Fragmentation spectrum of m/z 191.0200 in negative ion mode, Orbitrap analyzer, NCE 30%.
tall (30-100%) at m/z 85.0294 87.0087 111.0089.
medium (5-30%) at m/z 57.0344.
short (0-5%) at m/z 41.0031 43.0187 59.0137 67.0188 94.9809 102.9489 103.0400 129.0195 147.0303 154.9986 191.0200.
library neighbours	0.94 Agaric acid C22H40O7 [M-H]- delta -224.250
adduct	[M-H]-
candidate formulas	C6H8O7 (+1.4 ppm), C7H12O2S2 (-3.1 ppm), C7H7ClF2N2 (+3.6 ppm), C5H6F2N4S (-4.4 ppm)
formula	C6H8O7
class	Tricarboxylic acids and derivatives
smiles	O=C(O)CC(O)(CC(=O)O)C(=O)O
name	citric acid
